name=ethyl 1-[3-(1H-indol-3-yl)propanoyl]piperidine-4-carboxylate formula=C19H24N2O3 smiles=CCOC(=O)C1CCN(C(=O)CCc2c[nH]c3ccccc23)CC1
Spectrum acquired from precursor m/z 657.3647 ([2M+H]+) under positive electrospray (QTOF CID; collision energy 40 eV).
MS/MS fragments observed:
130.067, 7; 158.117, 50; 172.078, 4; 299.175, 2; 329.186, 100
CCS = 263.1
